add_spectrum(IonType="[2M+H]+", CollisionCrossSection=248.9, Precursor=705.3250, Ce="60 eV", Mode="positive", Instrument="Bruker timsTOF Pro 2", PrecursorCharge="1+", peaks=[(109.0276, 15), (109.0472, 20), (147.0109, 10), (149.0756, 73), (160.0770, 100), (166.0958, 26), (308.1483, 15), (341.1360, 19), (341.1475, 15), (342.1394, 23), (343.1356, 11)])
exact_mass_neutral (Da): 352.1587. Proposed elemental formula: C21H21FN2O2. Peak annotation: 149.0756 C10H10F+. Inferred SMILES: COc1ccc2[nH]cc(CC(=O)NCC3(c4ccccc4F)CC3)c2c1.
